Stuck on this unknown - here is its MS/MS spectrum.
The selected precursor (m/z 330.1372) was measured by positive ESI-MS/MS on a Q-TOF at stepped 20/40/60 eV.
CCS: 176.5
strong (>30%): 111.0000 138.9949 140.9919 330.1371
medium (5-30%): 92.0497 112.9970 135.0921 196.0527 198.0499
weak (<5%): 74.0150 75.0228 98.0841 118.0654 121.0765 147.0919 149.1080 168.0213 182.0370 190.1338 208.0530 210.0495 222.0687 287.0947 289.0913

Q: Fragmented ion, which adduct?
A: [M+H]+
Q: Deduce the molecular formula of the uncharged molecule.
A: C18H20ClN3O
Q: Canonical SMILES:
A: c1cc(Cl)ccc1C(=O)N1CCCN(Cc2ccccn2)CC1
